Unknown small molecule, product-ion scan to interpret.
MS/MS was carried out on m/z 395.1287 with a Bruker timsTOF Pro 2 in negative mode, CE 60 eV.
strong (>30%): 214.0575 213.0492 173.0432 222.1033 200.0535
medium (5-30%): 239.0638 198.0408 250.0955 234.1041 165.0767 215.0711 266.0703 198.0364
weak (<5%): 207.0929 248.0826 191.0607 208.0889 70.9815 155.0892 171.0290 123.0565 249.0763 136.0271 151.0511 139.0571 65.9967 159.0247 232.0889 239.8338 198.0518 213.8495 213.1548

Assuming [M-H]-, what neutral mass results? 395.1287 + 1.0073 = 396.1360 Da.
Mass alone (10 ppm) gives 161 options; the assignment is C19H20N6O2S, error -2.2 ppm, RDBE 13.
Fragment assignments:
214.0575 C12H10N2S-, loss of C7H9N4O2
213.0492 C12H9N2S-, loss of C7H10N4O2
200.0535 C12H10NS-, loss of C7H9N5O2
165.0767 C7H9N4O-, loss of C12H10N2OS
Which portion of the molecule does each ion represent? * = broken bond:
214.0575 *Nc1nc(-c2ccc3c(c2)CCC3)cs1
213.0492 *Nc1nc(-c2ccc3c(c2)CCC3)cs1
200.0535 *c1nc(-c2ccc3c(c2)CCC3)cs1
The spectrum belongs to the C19H20N6O2S compound CN(C)C(=O)Cn1cc(C(=O)Nc2nc(-c3ccc4c(c3)CCC4)cs2)nn1.
